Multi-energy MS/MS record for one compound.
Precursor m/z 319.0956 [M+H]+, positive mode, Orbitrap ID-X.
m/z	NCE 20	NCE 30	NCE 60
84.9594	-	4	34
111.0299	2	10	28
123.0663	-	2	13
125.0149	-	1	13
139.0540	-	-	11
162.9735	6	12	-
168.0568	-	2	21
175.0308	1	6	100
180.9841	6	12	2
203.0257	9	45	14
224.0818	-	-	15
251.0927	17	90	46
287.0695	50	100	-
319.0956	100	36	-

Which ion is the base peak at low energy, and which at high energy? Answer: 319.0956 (C15H16ClN4O2+) and 175.0308 (C11H8Cl+), respectively.
formula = C15H15ClN4O2
smiles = CCC1=C(C(=O)OC)C(c2ccccc2Cl)N2NC=NC2=N1
